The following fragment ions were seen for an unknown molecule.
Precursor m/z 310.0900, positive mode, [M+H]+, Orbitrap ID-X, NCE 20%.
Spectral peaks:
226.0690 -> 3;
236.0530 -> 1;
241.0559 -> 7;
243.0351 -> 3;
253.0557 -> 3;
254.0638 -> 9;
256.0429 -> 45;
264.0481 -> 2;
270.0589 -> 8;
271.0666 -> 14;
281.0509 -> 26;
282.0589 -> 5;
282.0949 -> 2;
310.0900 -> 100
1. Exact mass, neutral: 309.0823
2. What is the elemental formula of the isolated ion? C18H16NO2S+
3. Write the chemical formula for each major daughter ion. 281.0509 C16H11NO2S+; 271.0666 C15H13NO2S+; 270.0589 C15H12NO2S+; 256.0429 C14H10NO2S+; 254.0638 C15H12NOS+
4. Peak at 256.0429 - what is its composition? C14H10NO2S+
5. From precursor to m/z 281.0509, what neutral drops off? C2H5
6. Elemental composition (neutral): C18H15NO2S
7. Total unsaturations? 12
8. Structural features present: benzene ring, thiazole, alkyne
9. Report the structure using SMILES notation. C#CCOc1ccc(-c2nc3ccccc3s2)cc1OCC
